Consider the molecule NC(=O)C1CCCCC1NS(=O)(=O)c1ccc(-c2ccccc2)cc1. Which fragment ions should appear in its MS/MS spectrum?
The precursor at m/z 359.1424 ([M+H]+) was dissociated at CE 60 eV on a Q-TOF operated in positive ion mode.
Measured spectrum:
intense, 30-100% at m/z 152.062, 153.070, 81.070.
moderate, 5-30% at m/z 79.054, 151.055, 109.064, 141.070.
faint, 0-5% at m/z 127.054, 77.039, 169.066.
